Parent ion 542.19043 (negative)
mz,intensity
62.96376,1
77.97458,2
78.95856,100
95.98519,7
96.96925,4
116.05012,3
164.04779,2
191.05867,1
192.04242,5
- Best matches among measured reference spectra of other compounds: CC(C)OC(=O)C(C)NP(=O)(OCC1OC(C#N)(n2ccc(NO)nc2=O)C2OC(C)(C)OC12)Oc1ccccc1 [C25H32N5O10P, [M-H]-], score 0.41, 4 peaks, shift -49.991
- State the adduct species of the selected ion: [M-H]-
- Formula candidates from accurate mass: C23H34N3O10P (-0.9 ppm), C25H29N5O9 (+2.2 ppm), C17H39ClFN5O7S2 (+2.5 ppm); 227 CHNOPSFCl formulas within 5 ppm
- Which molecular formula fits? C23H34N3O10P
- Which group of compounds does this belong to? Organic acids and derivatives > Carboxylic acids and derivatives > Amino acids, peptides, and analogues
- NP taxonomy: Amino acids and Peptides; Small peptides
- What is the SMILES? CC(C)CC(NP(=O)(O)OC1OC(C)C(O)C(O)C1O)C(=O)NC(Cc1c[nH]c2ccccc12)C(=O)O
- Compound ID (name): phosphoramidon
- Which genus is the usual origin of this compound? Streptomyces
- Instrument: Orbitrap ID-X
- Which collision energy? NCE 60
